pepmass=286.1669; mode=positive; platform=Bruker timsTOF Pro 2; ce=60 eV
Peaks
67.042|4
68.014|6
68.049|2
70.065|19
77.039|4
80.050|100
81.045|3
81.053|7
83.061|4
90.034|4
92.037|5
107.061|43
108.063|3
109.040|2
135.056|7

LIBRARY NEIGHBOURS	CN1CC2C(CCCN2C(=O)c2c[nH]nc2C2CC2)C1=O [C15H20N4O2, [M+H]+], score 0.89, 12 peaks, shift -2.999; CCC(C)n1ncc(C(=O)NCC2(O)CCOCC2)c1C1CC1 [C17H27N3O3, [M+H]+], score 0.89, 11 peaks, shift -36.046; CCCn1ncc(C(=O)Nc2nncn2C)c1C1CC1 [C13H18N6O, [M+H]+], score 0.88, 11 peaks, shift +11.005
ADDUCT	[M+H]+
FORMULA	C15H19N5O
DIAGNOSTIC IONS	70.065 = pyrrolinium (proline/pyrrolidine immonium)
GROUPS	amide, pyrrolidine, pyrazole
SMILES	Cc1cnn(C2CCN(C(=O)c3c[nH]nc3C3CC3)C2)c1
